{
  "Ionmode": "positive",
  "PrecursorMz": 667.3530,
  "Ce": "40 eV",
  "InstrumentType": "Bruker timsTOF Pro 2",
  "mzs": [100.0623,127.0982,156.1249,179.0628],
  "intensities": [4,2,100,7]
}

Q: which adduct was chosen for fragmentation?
[2M+H]+
Neutral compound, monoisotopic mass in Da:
333.1720
Which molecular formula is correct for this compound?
C17H24ClN5
Proposed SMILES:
N(Cc1nnnn1CCCC)C1(c2ccc(Cl)cc2)CCCC1
